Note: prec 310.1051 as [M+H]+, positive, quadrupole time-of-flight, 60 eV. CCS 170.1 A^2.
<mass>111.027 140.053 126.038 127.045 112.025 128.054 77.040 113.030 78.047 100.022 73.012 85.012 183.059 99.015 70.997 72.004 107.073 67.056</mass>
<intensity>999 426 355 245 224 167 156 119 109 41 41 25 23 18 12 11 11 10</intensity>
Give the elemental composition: C14H19N3OS2
Compound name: 1-[2-(4-methyl-1,3-thiazol-2-yl)propyl]-3-[(5-methylthiophen-2-yl)methyl]urea
Candidate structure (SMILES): Cc1csc(C(C)CNC(=O)NCc2ccc(C)s2)n1
